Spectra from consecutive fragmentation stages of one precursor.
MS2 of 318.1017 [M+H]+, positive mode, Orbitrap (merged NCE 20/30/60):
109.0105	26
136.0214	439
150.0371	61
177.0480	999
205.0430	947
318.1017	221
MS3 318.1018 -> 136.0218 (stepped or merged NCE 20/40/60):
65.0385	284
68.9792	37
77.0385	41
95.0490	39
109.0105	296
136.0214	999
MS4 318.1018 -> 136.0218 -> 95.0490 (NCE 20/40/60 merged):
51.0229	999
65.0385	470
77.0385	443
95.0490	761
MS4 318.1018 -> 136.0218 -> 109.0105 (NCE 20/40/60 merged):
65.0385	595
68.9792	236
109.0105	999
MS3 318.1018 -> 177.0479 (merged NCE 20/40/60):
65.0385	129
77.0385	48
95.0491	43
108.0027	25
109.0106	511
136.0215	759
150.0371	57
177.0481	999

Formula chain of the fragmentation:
C14H16N5O2S+ -(C7H10N4O2)-> C7H6NS+ -(CHN)-> C6H5S+
C14H16N5O2S+ -(C5H7N3O2)-> C9H9N2S+
{"formula": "C14H15N5O2S", "smiles": "Cc1noc(CNC(=O)CN(C)c2nc3ccccc3s2)n1"}
